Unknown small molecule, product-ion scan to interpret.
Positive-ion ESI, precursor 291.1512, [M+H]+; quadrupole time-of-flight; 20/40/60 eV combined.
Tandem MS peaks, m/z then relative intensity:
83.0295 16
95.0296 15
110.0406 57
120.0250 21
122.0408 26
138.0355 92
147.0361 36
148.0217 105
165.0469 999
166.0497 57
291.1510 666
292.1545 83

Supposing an [M+H]+ ion, M works out to 291.1512 - 1.0073 = 290.1439 Da.
formula_candidates=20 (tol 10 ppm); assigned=C16H19FN2O2; error=+3.0 ppm; rdbe=8
Product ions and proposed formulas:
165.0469 C8H6FN2O+, loss of C8H14O
148.0217 C8H3FNO+, loss of C8H17NO
147.0361 C8H4FN2+, loss of C8H16O2
Q: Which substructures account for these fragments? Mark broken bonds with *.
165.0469 *n1cnc2cc(F)ccc2c1=O
Formula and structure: C16H19FN2O2; O=c1c2ccc(F)cc2ncn1CC(O)CC1CCCC1
